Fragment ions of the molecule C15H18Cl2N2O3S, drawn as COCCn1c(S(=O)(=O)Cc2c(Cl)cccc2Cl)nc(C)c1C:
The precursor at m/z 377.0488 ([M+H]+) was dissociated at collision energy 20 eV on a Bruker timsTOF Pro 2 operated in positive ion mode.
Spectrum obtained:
# m/z  Int.
377.049  999
201.070  861
313.088  206
158.977  104
152.095  25
169.044  20
CCS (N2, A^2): 174.2
